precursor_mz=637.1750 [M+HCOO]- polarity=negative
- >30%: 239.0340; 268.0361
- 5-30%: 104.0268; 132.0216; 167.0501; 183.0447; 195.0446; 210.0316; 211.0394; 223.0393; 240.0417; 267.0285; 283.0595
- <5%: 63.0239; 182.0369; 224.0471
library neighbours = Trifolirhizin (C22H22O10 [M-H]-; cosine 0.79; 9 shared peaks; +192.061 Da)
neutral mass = 592.1792
formula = C28H32O14
precursor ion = C29H33O16-
fragments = 283.0595 C16H11O5-; 268.0361 C15H8O5-; 267.0285 C15H7O5-; 240.0417 C14H8O4-; 239.0340 C14H7O4-; 223.0393 C14H7O3-; 132.0216 C8H4O2-; 63.0239 C5H3-
smiles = COc1ccc(-c2coc3cc(OC4OC(COC5OC(C)C(O)C(O)C5O)C(O)C(O)C4O)cc(O)c3c2=O)cc1
instrument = Orbitrap ID-X, MSn scans merged into one pseudo-MS2
collision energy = merged NCE 15/20/40/60
